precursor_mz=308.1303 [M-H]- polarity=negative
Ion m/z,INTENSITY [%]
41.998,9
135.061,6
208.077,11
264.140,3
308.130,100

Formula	C16H20FNO4
Precursor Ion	C16H19FNO4-
Neutral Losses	C5H8O2 (a Boc group, as isobutene + CO2) to 208.077
Class	Organoheterocyclic compounds > Pyrrolidines > Phenylpyrrolidines
Smiles	c1(F)cccc(C2CN(C(=O)OC(C)(C)C)CC2C(=O)O)c1
Instrument	Orbitrap ID-X
Collision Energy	20% (normalized)
